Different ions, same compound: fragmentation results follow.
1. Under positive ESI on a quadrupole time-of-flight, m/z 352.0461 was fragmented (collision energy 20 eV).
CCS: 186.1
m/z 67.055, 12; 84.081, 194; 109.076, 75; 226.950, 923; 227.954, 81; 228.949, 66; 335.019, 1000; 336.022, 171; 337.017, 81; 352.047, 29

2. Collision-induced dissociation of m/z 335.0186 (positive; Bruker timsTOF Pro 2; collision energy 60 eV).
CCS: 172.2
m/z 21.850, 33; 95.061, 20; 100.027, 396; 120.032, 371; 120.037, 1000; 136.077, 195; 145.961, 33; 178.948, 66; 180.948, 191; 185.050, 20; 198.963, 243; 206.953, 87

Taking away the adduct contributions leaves 351.0388 from 352.0461 as [M+H]+, 351.0379 from 335.0186 as [M+H-NH3]+.
Q: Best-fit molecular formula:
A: C15H15BrFN3O
Q: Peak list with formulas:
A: from the [M+H-NH3]+ precursor, 178.948 C8H4Br+, 120.037 C8H5F+, 120.032 C6H4N2O+
Q: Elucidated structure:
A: C(=Cc1nc(C2(N)CCCC2)no1)c1cc(Br)ccc1F
